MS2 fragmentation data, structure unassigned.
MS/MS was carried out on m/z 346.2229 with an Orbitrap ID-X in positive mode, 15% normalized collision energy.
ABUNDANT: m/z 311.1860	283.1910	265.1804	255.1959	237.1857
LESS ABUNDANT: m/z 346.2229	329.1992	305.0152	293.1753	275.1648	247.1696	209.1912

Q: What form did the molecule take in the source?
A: [M+NH4]+
Q: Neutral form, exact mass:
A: 328.1886
Q: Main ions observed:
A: 311.1860 C17H27O5+, 283.1910 C16H27O4+, 237.1857 C15H25O2+
Q: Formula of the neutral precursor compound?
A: C17H28O6
Q: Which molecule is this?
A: Spiculisporic acid
Q: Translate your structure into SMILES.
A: CCCCCCCCCCC(C(=O)O)C1(C(=O)O)CCC(=O)O1
